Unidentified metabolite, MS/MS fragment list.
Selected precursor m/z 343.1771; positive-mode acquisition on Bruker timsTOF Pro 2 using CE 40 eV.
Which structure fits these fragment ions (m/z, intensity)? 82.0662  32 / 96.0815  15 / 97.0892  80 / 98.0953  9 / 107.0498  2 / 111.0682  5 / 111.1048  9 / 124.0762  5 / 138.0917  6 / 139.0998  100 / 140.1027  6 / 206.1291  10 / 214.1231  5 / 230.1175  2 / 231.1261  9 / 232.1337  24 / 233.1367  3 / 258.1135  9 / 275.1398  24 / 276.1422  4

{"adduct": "[M+H]+", "fragments": "275.1398 C15H19N2O3+, 232.1337 C14H18NO2+, 97.0892 C6H11N+, 96.0815 C6H10N+, 82.0662 C5H8N+", "formula": "C18H22N4O3", "groups": "amide, benzene ring, piperidine, pyrazole", "smiles": "c1(C(N)=O)ccc(OCC(=O)N2CCCCC2Cn2cccn2)cc1", "name": "4-(2-oxo-2-{2-[(1H-pyrazol-1-yl)methyl]piperidin-1-yl}ethoxy)benzamide"}
